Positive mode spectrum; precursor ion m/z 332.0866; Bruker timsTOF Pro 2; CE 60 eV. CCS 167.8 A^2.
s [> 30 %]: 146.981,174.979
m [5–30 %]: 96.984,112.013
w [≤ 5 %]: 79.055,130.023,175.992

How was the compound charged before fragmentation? [M+H]+
State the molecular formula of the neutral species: C15H16ClF2NO3
Structure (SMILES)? Fc1cc(C(=O)N2CCCC(CC(=O)O)CC2)c(Cl)cc1F
Name: 2-[1-(2-chloro-4,5-difluorobenzoyl)azepan-4-yl]acetic acid
